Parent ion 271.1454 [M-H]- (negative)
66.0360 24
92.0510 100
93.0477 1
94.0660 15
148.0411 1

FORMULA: C16H20N2O2
FRAGMENTS: 94.0660 C6H8N-; 92.0510 C6H6N-; 66.0360 C4H4N-
SMILES: CCOc1cc(NC(=O)C2(C#N)CCCC2)ccc1C
INSTRUMENT: Bruker timsTOF Pro 2
COLLISION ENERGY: 60 eV
CCS: 173.9
